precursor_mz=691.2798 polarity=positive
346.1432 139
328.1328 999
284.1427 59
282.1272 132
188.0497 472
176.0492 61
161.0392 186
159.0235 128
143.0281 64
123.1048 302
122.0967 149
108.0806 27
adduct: [2M+H]+
neutral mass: 345.1358
formula: C14H23N3O5S
smiles: Cc1nc(S(=O)(=O)N2CCC(O)(C(C)(C)C(=O)O)CC2)cn1C
instrument: Bruker timsTOF Pro 2
collision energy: 60 eV
ccs: 248.2
